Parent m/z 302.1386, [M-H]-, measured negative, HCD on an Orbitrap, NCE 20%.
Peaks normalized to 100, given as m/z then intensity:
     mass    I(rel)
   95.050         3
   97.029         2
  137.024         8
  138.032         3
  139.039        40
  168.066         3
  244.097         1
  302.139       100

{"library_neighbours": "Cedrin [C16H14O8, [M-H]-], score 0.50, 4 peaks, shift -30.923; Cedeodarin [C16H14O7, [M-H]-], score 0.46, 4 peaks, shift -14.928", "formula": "C17H21NO4", "class": "Phenethylamines", "smiles": "CC(Cc1ccc(O)cc1)NCC(O)c1cc(O)cc(O)c1", "name": "fenoterol"}
